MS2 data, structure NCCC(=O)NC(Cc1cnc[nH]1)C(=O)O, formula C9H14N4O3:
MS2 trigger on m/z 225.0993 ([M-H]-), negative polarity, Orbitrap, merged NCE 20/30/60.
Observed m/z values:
Big peaks:
110.0720 154.0618 225.0985
Mid-size peaks:
81.0453 80.0375 93.0454 58.0294 163.0986
